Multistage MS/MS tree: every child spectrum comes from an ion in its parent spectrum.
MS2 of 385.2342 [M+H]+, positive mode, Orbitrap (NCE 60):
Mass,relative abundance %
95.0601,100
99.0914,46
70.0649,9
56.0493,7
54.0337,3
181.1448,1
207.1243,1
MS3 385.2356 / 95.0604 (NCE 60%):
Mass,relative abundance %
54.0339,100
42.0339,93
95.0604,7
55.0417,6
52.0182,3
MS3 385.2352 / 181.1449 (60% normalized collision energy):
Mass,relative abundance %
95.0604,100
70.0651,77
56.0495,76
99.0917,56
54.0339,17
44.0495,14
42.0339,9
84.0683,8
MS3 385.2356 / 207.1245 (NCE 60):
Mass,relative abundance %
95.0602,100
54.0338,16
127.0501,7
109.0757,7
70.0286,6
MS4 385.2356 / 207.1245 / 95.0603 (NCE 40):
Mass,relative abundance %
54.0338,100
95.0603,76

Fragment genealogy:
C20H29N6O2+, minus C15H22N4O2 gives C5H7N2+
C20H29N6O2+, minus C11H12N2O2 gives C9H17N4+
C20H29N6O2+, minus C10H14N2O gives C10H15N4O+, minus C5H8N2O gives C5H7N2+
Q: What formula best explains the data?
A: C20H28N6O2
Q: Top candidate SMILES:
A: C(=O)(Nc1ccc(NC(=O)N2CCN(Cc3nccn3C)CC2)cc1)C(C)C
